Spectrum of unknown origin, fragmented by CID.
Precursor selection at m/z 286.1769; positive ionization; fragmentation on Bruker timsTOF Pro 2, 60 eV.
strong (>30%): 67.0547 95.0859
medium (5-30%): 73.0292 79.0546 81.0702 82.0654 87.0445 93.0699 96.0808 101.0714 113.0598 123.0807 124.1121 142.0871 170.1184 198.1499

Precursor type [M+H]+; M(neutral) = 286.1769 - 1.0073 = 285.1696 Da.
Got 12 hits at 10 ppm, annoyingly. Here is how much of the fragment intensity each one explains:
C14H19N7 -2.0 ppm, 73%
C13H23N3O4 +2.7 ppm, 100%
C11H20FN7O -6.0 ppm, 83%
C14H24FN3S +7.5 ppm, 73%
C13H24ClN5 -8.4 ppm, 73%
m/z 170.1184 fits C13H23N3O4 (as C9H16NO2+) and rules out C11H20FN7O.
Given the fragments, C13H23N3O4 is the most plausible formula (+2.7 ppm; RDBE 4).
Identify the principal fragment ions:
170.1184 C9H16NO2+, loss of C4H8N2O2
124.1121 C8H14N+, loss of C5H10N2O4
96.0808 C6H10N+, loss of C7H14N2O4
95.0859 C7H11+, loss of C6H13N3O4
93.0699 C7H9+, loss of C6H15N3O4
81.0702 C6H9+, loss of C7H15N3O4
67.0547 C5H7+, loss of C8H17N3O4
Best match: CCOC(=O)C1CCC(C)N(CC(=O)NC(N)=O)C1C [C13H23N3O4]
